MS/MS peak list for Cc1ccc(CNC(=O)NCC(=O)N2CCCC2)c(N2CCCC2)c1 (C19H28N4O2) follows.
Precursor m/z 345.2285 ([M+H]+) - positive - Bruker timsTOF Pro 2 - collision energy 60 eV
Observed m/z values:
77.039 (6), 79.054 (8), 103.055 (5), 105.070 (32), 117.058 (16), 120.081 (8), 130.066 (4), 131.073 (10), 132.081 (26), 144.081 (8), 155.083 (4), 157.089 (5), 158.096 (5), 162.128 (5), 172.113 (11), 174.129 (100)
Ion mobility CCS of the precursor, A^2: 187.5
